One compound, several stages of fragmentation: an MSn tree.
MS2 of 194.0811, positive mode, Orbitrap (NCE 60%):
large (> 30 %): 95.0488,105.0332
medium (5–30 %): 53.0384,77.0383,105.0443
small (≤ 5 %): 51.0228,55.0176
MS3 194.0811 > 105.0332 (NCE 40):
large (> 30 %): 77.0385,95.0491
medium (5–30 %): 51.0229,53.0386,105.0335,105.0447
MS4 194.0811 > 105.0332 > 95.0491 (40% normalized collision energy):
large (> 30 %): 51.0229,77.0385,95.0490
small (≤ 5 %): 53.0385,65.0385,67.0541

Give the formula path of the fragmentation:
C10H12NO3+ -(C3H7NO2)-> C7H5O+
Determine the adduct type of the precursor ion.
[M+H]+
Which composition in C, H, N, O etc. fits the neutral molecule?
C10H11NO3
Q: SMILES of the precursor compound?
O=C(O)CCNC(=O)c1ccccc1
Annotated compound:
Betamipron
